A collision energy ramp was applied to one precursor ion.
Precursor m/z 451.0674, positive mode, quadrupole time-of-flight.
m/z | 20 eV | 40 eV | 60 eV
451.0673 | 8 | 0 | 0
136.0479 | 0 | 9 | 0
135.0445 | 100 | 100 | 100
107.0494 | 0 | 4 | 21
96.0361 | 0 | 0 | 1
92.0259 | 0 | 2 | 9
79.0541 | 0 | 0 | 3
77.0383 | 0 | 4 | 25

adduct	[M+H]+
fragments	135.0445 C8H7O2+, 107.0494 C7H7O+, 77.0383 C6H5+
formula	C20H20BrFN2O4
smiles	COc1ccc(C(=O)N2CCN(C(=O)COc3ccc(Br)cc3F)CC2)cc1
